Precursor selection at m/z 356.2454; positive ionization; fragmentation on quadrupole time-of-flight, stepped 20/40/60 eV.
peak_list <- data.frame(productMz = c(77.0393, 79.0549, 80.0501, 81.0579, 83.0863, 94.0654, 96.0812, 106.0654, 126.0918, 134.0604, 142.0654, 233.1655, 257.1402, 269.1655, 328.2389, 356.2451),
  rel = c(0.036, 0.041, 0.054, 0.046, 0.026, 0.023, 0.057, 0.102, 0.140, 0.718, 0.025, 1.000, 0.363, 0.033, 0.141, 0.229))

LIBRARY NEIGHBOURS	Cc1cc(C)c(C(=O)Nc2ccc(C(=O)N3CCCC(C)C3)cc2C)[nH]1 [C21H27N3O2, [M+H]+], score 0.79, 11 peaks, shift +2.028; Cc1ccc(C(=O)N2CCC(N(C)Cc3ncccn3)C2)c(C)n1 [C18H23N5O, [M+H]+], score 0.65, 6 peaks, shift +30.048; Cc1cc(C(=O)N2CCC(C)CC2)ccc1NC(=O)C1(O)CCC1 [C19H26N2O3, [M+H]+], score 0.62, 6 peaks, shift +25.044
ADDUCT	[M+H]+
FORMULA	C20H29N5O
GROUPS	amide, aniline nitrogen, benzene ring, piperidine
NAME	2-methyl-4-(4-methylpiperidine-1-carbonyl)-N-{[1-(propan-2-yl)-1H-1,2,3-triazol-4-yl]methyl}aniline
SMILES	Cc1cc(C(=O)N2CCC(C)CC2)ccc1NCc1cn(C(C)C)nn1
